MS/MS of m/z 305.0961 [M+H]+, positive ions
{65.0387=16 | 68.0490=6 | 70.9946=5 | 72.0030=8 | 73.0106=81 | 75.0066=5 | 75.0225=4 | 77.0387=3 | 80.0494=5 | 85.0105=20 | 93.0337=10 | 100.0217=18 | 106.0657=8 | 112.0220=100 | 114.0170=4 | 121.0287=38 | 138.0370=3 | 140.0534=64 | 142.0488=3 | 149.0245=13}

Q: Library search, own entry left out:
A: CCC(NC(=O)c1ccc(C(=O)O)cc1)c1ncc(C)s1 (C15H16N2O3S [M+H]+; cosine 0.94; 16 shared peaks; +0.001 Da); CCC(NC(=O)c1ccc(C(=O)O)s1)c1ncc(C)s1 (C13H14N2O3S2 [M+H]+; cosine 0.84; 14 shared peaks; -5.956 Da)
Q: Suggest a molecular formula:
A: C15H16N2O3S
Q: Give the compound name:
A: 3-{[1-(5-methyl-1,3-thiazol-2-yl)propyl]carbamoyl}benzoic acid
Q: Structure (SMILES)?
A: c1(C)cnc(C(CC)NC(=O)c2cccc(C(=O)O)c2)s1
Q: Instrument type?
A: Bruker timsTOF Pro 2
Q: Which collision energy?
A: 60 eV
Q: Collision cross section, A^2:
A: 173.1
